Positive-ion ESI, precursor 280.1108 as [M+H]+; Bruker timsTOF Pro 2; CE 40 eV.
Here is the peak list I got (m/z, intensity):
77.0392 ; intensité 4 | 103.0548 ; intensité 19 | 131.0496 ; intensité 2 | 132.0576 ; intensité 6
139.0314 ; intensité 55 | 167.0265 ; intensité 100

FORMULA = C15H18ClNO2
SMILES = O=C(CC1CCC1)NCc1cc(Cl)cc2c1OCC2
